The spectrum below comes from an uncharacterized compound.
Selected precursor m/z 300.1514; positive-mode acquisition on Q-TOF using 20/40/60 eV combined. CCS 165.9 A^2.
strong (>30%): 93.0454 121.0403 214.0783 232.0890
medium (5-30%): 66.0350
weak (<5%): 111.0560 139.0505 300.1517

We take [M+H]+, so the intact neutral weighs 300.1514 - 1.0073 = 299.1441 Da.
Filtering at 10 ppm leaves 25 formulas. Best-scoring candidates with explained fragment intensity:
C14H19F2N3O2 -1.4 ppm, 100%
C17H18FN3O +2.5 ppm, 100%
C9H17N9O3 -4.4 ppm, 100%
Tied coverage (C17H18FN3O / C9H17N9O3). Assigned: C17H18FN3O | +2.5 ppm | RDBE 10
Explaining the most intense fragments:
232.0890 C12H11FN3O+, loss of C5H8
214.0783 C12H9FN3+, loss of C5H10O
121.0403 C6H5N2O+, loss of C11H14FN
Substructures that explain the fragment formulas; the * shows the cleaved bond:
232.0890 *N(C(=O)c1cnc(C)cn1)c1ccccc1F
121.0403 *C(=O)c1cnc(C)cn1
Answer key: N-cyclopentyl-N-(2-fluorophenyl)-5-methylpyrazine-2-carboxamide (C17H18FN3O); SMILES Cc1cnc(C(=O)N(c2ccccc2F)C2CCCC2)cn1
